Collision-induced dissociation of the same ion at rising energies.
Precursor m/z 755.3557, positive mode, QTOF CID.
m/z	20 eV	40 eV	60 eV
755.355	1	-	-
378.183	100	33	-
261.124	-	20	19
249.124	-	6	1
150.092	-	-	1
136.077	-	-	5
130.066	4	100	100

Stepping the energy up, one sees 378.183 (C22H24N3O3+) lose its lead to 130.066 (C9H8N+).
Adduct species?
[2M+H]+
Assign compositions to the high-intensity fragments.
378.183 C22H24N3O3+, 261.124 C14H17N2O3+, 130.066 C9H8N+
Deduce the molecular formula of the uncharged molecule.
C22H23N3O3
Suggested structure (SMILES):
COc1ccc(N2CC(C(=O)N(C)Cc3cc4ccccc4[nH]3)CC2=O)cc1
What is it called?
N-[(1H-indol-2-yl)methyl]-1-(4-methoxyphenyl)-N-methyl-5-oxopyrrolidine-3-carboxamide
